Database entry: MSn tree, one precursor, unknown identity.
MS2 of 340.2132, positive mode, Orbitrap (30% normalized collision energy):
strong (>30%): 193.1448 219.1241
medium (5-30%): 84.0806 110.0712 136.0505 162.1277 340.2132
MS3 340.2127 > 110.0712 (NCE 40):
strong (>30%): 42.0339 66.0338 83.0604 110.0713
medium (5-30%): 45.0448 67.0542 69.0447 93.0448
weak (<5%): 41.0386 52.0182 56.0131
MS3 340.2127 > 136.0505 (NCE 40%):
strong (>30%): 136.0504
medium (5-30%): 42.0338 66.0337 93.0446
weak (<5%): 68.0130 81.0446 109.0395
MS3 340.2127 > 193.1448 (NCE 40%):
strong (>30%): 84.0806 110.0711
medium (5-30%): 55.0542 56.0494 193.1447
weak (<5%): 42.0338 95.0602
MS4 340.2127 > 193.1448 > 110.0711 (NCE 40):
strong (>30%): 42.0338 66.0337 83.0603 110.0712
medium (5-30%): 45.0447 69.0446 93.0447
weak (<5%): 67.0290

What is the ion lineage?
C19H26N5O+ -(C14H18N2O)-> C5H8N3+
C19H26N5O+ -(C9H9NO)-> C10H17N4+ -(C5H9N)-> C5H8N3+
Adduct: [M+H]+. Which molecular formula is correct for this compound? C19H25N5O. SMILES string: Cc1cc(NC2CCN(C(=O)Nc3ccc(C)c(C)c3)CC2)ncn1.
